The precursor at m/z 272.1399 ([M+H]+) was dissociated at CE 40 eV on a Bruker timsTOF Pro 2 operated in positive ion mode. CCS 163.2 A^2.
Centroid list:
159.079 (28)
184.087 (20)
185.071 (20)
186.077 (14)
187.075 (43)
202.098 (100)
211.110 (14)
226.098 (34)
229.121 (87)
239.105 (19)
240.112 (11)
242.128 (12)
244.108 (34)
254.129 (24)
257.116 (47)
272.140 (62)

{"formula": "C15H17N3O2", "smiles": "COc1ccc(-c2ccnc(NC3CCOC3)n2)cc1"}
